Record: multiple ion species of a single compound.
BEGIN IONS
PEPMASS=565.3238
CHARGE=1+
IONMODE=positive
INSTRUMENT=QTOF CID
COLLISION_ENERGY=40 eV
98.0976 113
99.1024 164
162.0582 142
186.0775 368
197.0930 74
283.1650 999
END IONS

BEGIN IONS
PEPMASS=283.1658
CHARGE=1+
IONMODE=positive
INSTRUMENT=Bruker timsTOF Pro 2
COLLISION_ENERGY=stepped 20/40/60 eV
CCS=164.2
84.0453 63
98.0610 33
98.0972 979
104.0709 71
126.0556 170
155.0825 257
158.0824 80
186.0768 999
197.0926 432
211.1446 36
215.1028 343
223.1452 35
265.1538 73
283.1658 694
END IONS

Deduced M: 282.1583 from 565.3238 as [2M+H]+, 282.1585 from 283.1658 as [M+H]+.
1. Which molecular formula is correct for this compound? C14H22N2O4
2. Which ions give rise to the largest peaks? from the [M+H]+ precursor, 215.1028 C9H15N2O4+, 197.0926 C9H13N2O3+, 186.0768 C8H12NO4+, 155.0825 C7H11N2O2+, 98.0972 C6H12N+
3. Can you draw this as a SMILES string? C1CCCC1N1CC(C(=O)N(C)CCC(=O)O)CC1=O
